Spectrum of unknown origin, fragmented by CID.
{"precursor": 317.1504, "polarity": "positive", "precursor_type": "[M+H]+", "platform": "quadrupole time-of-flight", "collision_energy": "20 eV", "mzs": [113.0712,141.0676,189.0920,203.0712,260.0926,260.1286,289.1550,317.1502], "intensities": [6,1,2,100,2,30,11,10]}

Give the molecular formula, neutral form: C17H20N2O4. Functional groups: amide; lactam; methoxy; benzene ring; piperazine; furan. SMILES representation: C1C(=O)NC(C)CN1C(=O)c1oc2c(OC)cc(C)cc2c1C. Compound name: 4-(7-methoxy-3,5-dimethyl-1-benzofuran-2-carbonyl)-6-methylpiperazin-2-one.
